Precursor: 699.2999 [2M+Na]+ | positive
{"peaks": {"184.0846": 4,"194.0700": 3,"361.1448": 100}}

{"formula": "C16H20F2N4O2", "fragments": "184.0846 C9H11N3Na+", "smiles": "c1(C)cccn2cc(CNC(=O)C3COCCN3CC(F)F)nc12", "instrument": "Bruker timsTOF Pro 2", "collision_energy": "60 eV", "ccs": "252.7"}
